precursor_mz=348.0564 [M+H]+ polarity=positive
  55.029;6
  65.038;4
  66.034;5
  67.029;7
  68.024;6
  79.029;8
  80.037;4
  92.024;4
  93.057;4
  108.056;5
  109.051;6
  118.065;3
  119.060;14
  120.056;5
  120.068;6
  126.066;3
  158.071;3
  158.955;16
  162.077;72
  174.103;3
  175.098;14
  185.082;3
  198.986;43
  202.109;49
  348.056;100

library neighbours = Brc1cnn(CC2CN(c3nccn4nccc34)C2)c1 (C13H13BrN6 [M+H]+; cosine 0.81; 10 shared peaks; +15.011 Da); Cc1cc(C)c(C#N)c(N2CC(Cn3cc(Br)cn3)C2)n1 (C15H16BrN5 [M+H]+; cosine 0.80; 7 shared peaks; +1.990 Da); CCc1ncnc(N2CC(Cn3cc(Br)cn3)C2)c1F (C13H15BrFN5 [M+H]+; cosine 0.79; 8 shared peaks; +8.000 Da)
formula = C13H14BrN7
groups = pyrazole; pyrimidine; aryl bromide
smiles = Cc1cc(N2CC(Cn3cc(Br)cn3)C2)n2ncnc2n1
instrument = Orbitrap ID-X, MSn scans merged into one pseudo-MS2
collision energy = merged NCE 20/40/45/60
